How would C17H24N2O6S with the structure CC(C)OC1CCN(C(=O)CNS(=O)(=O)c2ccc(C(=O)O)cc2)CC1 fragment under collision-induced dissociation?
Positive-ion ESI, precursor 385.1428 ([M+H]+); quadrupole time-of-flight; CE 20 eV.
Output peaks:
strong (>30%): 325.0862 [C14H17N2O5S+] 343.0970 [C14H19N2O6S+] 385.1447 [C17H25N2O6S+]
medium (5-30%): 84.0818 [C5H10N+] 214.0178 [C8H8NO4S+] 271.0393 [C10H11N2O5S+]
weak (<5%): 259.0391 307.0747 [C14H15N2O4S+]
